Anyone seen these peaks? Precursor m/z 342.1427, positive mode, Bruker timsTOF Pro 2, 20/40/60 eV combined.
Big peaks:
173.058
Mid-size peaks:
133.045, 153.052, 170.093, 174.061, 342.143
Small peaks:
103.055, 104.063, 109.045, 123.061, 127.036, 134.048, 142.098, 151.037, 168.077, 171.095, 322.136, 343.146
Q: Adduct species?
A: [M+H]+
Q: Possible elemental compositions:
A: C16H18F3N3O2 (+0.9 ppm), C10H20FN5O7 (+2.2 ppm), C11H16F5N7 (-9.7 ppm); 57 CHNOPSFCl formulas within 10 ppm
Q: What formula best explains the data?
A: C16H18F3N3O2
Q: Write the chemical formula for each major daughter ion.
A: 173.058 C9H8F3+, 170.093 C7H12N3O2+, 153.052 C9H7F2+, 133.045 C9H6F+, 127.036 C7H5F2+, 123.061 C8H8F+
Q: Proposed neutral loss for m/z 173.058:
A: C7H11N3O2
Q: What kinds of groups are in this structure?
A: lactam; tertiary amine; benzene ring; piperazine; trifluoromethyl
Q: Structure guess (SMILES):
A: Cc1cc(C(F)(F)F)ccc1CN1CCN2C(=O)C(=O)NCC2C1
